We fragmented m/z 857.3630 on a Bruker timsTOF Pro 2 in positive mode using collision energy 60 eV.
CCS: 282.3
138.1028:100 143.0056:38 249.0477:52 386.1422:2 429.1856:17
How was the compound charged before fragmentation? [2M+H]+
Give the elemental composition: C23H26ClFN4O
Can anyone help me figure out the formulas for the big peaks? 249.0477 C14H11ClFO+; 143.0056 C7H5ClF+; 138.1028 C7H12N3+
Please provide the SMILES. n12c(nnc1C(C)NCc1ccc(OCc3c(F)cccc3Cl)cc1)CCCCC2
